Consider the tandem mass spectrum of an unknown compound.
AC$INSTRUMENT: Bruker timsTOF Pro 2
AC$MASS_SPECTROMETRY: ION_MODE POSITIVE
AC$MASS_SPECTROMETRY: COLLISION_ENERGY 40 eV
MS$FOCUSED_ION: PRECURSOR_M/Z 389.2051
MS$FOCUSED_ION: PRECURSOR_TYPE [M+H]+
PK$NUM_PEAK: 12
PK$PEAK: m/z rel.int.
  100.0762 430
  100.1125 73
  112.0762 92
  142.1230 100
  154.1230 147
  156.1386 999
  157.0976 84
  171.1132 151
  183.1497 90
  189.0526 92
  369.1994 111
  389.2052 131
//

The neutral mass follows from [M+H]+ as 389.2051 - 1.0073 = 388.1978 Da.
We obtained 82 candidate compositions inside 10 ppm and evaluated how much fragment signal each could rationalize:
C19H27F3N2O3 +1.1 ppm, 100%
C14H25FN8O4 -1.2 ppm, 96%
C16H28F4N2O4 -1.8 ppm, 96%
C22H26F2N2O2 +4.1 ppm, 96%
C12H24F4N8O2 +5.1 ppm, 96%
The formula C19H27F3N2O3 best accounts for the observed fragments, at +1.1 ppm and RDBE 6.
Interpreting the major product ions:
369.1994 C19H27F2N2O3+, loss of hydrogen fluoride (FH)
189.0526 C9H8F3O+, loss of C10H20N2O2
171.1132 C8H15N2O2+, loss of C11H13F3O
156.1386 C9H18NO+, loss of C10H10F3NO2
154.1230 C9H16NO+, loss of C10H12F3NO2
142.1230 C8H16NO+, loss of C11H12F3NO2
100.0762 C5H10NO+, loss of C14H18F3NO2; methylene-morpholinium
Fragmentation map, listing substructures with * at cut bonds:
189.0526 *COc1ccc(C(F)(F)F)cc1C
171.1132 *CC(=O)NCC1CN(C*)CCO1
156.1386 *CC1CN(CC(C)C)CCO1
154.1230 *CC1CN(CC(C)C)CCO1
Structure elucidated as Cc1cc(C(F)(F)F)ccc1OCC(=O)NCC1CN(CC(C)C)CCO1; its formula is C19H27F3N2O3.
